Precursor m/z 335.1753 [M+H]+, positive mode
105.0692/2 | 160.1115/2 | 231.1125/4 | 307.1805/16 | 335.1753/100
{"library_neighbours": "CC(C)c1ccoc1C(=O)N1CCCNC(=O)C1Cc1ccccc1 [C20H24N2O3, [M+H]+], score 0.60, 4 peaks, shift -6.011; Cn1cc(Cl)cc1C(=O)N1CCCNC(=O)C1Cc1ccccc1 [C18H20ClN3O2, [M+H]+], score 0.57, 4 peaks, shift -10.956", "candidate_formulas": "C21H22N2O2 (-0.3 ppm), C9H25F2N6O3P (-4.1 ppm), C10H25ClF2N6O2 (-4.6 ppm); 20 CHNOPSFCl formulas within 5 ppm", "formula": "C21H22N2O2", "fragments": "307.1805 C20H23N2O+; 231.1125 C13H15N2O2+", "neutral_losses": "CO (carbon monoxide) to 307.1805", "name": "3-(3,4-dihydroisoquinolin-2(1H)-yl)-1-(3,4-dimethylphenyl)pyrrolidine-2,5-dione", "smiles": "Cc1ccc(N2C(=O)CC(N3CCc4ccccc4C3)C2=O)cc1C", "instrument": "Orbitrap ID-X", "collision_energy": "20% (normalized)"}
